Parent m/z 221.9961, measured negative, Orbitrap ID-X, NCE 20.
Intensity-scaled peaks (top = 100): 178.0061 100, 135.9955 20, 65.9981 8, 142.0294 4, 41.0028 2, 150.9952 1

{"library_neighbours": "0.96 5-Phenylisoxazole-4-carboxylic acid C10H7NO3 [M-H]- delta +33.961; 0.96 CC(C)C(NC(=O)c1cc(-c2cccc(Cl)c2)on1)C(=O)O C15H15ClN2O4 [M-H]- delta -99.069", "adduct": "[M-H]-", "neutral_mass": "223.0036", "formula": "C10H6ClNO3", "precursor_ion": "C10H5ClNO3-", "fragments": "178.0061 C9H5ClNO-; 142.0294 C9H4NO-; 65.9981 C3NO-", "neutral_losses": "CO2 (carbon dioxide) to 178.0061", "smiles": "O=C(O)c1cnoc1-c1ccc(Cl)cc1"}
